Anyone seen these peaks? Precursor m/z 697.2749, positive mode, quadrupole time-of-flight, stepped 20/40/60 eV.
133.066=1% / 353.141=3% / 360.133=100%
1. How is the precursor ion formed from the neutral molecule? [2M+Na]+
2. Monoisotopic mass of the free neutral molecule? 337.1426
3. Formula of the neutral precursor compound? C19H19N3O3
4. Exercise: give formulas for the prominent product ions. 360.133 C19H19N3NaO3+
5. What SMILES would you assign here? O=C(NC1(c2noc(C3CC3)n2)CCCC1)c1coc2ccccc12
